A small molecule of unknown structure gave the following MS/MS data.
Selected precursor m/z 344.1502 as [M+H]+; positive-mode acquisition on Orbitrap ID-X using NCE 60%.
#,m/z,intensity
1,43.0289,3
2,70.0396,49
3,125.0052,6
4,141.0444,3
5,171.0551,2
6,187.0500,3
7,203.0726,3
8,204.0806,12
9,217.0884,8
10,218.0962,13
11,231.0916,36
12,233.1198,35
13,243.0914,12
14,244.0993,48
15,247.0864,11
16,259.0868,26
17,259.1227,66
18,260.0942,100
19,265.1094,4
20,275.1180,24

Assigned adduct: [M+H]+. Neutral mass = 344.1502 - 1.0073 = 343.1429 Da.
5 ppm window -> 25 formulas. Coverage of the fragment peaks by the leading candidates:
C20H17N5O -1.1 ppm, 97%
C9H22FN7O4S -2.6 ppm, 89%
C11H26ClN5O3S -4.6 ppm, 91%
Fragment-based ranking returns C20H17N5O; error = -1.1 ppm, RDBE = 15.
Main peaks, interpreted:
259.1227 C18H15N2+, loss of C2H3N3O
244.0993 C17H12N2+, loss of C3H6N3O
233.1198 C17H15N+, loss of C3H3N4O
231.0916 C16H11N2+, loss of C4H7N3O
70.0396 C2H4N3+, loss of C18H14N2O
Assign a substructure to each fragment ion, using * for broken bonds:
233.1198 *c1cc(-c2ccc(CC)cc2)nc2ccccc12
70.0396 *n1cnnc1
Taken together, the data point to CCc1ccc(-c2cc(C(=O)Nn3cnnc3)c3ccccc3n2)cc1 (C20H17N5O).
